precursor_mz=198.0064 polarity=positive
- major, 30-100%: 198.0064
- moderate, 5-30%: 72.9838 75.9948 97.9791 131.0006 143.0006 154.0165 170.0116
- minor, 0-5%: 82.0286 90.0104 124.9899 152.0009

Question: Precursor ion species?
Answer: [M+H]+
Question: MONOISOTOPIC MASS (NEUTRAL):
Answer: 196.9992
Question: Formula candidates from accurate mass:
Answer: C7H4ClN3O2 (-0.4 ppm), C6H4N3O3P (+0.5 ppm)
Question: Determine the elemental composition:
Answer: C7H4ClN3O2
Question: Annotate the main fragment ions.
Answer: 170.0116 C6H5ClN3O+, 154.0165 C6H5ClN3+, 152.0009 C6H3ClN3+
Question: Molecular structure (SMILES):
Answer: OC(=O)c1cn2cc(Cl)cnc2n1
Question: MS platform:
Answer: Orbitrap ID-X, MSn scans merged into one pseudo-MS2
Question: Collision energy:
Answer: stepped or merged NCE 20/40/60
